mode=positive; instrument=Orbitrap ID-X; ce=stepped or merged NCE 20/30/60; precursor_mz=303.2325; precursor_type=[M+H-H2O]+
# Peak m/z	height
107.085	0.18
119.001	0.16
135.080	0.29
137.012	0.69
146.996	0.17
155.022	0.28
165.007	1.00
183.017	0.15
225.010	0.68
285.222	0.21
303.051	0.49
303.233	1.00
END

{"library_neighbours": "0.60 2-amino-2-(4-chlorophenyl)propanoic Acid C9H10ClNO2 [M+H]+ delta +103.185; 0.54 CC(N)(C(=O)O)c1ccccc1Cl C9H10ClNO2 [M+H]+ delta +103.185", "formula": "C20H32O3", "neutral_losses": "H2O (water) to 285.222", "class": "Lipids and lipid-like molecules > Prenol lipids > Diterpenoids", "name": "DITERPENE DERIV 329", "smiles": "CC1=CC(=O)CC2C1(C)CCC(C)C2(C)CCC(C)CC(=O)O", "main_family": "Asteraceae"}
